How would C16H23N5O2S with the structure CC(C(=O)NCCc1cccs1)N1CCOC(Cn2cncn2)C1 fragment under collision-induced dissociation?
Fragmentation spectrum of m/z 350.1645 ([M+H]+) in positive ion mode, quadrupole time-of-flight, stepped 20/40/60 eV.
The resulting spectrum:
108.056: 0.06 = C5H6N3+, 126.092: 0.12 = C7H12NO+, 195.125: 1.00 = C9H15N4O+, 350.165: 0.43 = C16H24N5O2S+
